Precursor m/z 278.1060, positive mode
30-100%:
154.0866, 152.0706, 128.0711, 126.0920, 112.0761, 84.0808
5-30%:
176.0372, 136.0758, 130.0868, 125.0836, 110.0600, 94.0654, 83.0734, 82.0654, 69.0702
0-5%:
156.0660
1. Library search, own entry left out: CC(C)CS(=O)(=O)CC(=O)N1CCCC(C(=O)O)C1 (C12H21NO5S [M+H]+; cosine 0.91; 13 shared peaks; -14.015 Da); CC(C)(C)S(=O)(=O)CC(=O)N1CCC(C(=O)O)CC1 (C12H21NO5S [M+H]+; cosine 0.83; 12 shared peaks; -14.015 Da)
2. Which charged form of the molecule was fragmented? [M+H]+
3. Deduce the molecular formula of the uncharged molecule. C11H19NO5S
4. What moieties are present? carboxylic acid; amide; sulfone; piperidine
5. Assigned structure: CC(C)S(=O)(=O)CC(=O)N1CCCC(C(=O)O)C1
6. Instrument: Bruker timsTOF Pro 2
7. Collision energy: 40 eV
8. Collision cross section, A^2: 156.8
